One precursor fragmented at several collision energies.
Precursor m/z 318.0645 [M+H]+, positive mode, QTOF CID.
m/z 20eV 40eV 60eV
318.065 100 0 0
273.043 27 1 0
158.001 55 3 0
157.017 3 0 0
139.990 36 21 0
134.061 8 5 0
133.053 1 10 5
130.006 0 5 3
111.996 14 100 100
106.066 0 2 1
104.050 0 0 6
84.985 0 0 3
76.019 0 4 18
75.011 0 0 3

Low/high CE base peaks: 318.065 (C15H13ClN3O3+) / 111.996 (C5H3ClN+).
Q: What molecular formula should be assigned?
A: C15H12ClN3O3
Q: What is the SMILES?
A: C(=O)(c1cc(Cl)ccn1)N1CC(C(N)=O)Oc2ccccc21
Q: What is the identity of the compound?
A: 4-(4-chloropyridine-2-carbonyl)-3,4-dihydro-2H-1,4-benzoxazine-2-carboxamide
